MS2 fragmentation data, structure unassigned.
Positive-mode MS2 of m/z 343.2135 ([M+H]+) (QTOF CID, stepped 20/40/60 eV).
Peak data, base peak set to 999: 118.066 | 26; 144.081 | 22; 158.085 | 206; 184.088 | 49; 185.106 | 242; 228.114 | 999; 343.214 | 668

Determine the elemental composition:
C19H26N4O2
Can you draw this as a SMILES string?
Cc1nccn1-c1ccc(C(C)NC(=O)N2CCC(CO)CC2)cc1
Putative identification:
4-(hydroxymethyl)-N-{1-[4-(2-methyl-1H-imidazol-1-yl)phenyl]ethyl}piperidine-1-carboxamide
